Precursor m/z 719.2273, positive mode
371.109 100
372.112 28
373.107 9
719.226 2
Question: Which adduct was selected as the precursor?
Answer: [2M+Na]+
Question: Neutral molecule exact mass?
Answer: 348.1195
Question: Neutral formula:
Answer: C19H21FO3S
Question: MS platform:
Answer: Bruker timsTOF Pro 2
Question: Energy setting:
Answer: 20 eV
Question: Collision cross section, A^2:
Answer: 255.3
